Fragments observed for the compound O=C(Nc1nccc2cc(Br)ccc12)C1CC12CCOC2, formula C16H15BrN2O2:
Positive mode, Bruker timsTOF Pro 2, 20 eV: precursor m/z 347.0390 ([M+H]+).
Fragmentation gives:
Large: 222.987 [C9H8BrN2+]	276.998 [C12H10BrN2O+]	347.039 [C16H16BrN2O2+]
Medium: 248.966 [C10H6BrN2O+]	329.029 [C16H14BrN2O+]
Small: 83.050 [C5H7O+]
Ion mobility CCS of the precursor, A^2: 171.0
